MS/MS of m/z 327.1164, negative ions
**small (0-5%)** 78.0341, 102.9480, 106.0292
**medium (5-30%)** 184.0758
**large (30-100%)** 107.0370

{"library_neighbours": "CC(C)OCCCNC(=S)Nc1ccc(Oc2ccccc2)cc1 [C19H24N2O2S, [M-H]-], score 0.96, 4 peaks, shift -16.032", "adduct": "[M-H]-", "formula": "C18H20N2O2S", "smiles": "S=C(NCC1CCCO1)Nc1ccc(Oc2ccccc2)cc1", "name": "1-(4-phenoxyphenyl)-3-(tetrahydrofuran-2-ylmethyl)thiourea", "instrument": "Orbitrap ID-X", "collision_energy": "NCE 60%"}
